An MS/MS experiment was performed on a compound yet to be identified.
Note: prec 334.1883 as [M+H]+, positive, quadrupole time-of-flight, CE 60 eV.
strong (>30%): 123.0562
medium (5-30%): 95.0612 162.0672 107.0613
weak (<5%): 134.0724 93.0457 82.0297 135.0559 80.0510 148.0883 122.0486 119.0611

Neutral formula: C16H23N5O3
Candidate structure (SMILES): COC1CCN(Cc2cn(C)nc2C(=O)N(C)Cc2ccon2)C1
Compound: 4-[(3-methoxypyrrolidin-1-yl)methyl]-N,1-dimethyl-N-[(1,2-oxazol-3-yl)methyl]-1H-pyrazole-3-carboxamide
